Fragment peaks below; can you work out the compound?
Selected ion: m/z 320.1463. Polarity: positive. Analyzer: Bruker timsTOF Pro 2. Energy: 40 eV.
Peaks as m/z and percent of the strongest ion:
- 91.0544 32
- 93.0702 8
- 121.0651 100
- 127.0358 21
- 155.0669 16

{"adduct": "[M+H]+", "diagnostic_ions": "91.0544 = benzyl/tropylium", "formula": "C18H19F2NO2", "rdbe": "9", "groups": "amide; methoxy; benzene ring; aryl fluoride", "smiles": "C(C)(C)(NC(=O)Cc1ccccc1OC)c1ccc(F)c(F)c1", "name": "N-[2-(3,4-difluorophenyl)propan-2-yl]-2-(2-methoxyphenyl)acetamide"}
